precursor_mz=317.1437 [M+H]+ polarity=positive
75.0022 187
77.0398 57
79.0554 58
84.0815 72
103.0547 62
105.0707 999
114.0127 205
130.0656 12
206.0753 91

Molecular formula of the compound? C16H20N4OS. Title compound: 2-[(cyclopropylmethyl)amino]-N-{5-[(4-methylphenyl)methyl]-1,3,4-thiadiazol-2-yl}acetamide. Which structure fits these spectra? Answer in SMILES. C1CC1CNCC(=O)Nc1nnc(Cc2ccc(C)cc2)s1. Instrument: Bruker timsTOF Pro 2. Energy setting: 60 eV. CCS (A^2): 185.7.
